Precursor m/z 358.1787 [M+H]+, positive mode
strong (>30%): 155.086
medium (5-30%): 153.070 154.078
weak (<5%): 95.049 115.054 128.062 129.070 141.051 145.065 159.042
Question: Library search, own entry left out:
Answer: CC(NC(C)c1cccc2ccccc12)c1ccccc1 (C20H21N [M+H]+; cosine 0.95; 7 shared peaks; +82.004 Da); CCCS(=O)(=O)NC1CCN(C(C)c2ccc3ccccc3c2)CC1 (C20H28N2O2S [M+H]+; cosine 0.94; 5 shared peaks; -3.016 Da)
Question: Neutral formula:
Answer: C22H22F3N
Question: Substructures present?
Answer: secondary amine; benzene ring; trifluoromethyl
Question: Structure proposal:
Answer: CC(NCCCc1cccc(C(F)(F)F)c1)c1cccc2ccccc12
Question: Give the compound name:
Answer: Cinacalcet
Question: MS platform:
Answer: Orbitrap ID-X
Question: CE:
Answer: 60% (normalized)
